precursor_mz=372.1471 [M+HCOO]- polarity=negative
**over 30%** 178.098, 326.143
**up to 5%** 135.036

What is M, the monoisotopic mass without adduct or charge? 327.1495. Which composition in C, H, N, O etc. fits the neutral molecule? C17H18FN5O. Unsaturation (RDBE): 11. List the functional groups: amide, aniline nitrogen, nitrile, benzene ring, pyrrolidine, pyrazole, aryl fluoride. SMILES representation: Cc1c(C2CN(c3ccc(F)cc3C#N)CC2C(N)=O)cnn1C. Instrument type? Bruker timsTOF Pro 2. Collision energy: 20 eV. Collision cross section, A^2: 188.5.
